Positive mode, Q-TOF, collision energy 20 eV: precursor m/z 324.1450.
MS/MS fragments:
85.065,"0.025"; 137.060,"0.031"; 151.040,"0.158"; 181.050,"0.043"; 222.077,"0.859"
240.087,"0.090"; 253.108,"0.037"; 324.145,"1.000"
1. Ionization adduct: [M+H]+
2. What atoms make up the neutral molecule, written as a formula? C16H21NO6
3. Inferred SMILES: CNC(=O)COc1ccc(C(=O)OCC2(C)COC2)cc1OC
4. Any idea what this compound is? (3-methyloxetan-3-yl)methyl 3-methoxy-4-[(methylcarbamoyl)methoxy]benzoate
